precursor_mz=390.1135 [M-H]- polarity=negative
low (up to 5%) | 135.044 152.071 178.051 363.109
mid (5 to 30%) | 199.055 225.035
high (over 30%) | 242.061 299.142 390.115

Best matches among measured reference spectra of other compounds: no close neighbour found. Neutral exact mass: 391.1202. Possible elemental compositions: C18H21N3O5S (+1.5 ppm), C24H14FN5 (-6.5 ppm), C15H29Cl2FNO3P (-9.8 ppm); 133 CHNOPSFCl formulas within 10 ppm. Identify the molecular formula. C18H21N3O5S. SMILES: c1(C(C)NC(=O)NCCc2ccc3c(c2)OCO3)cccc(S(N)(=O)=O)c1. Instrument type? Bruker timsTOF Pro 2. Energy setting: 20 eV. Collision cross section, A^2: 187.7.
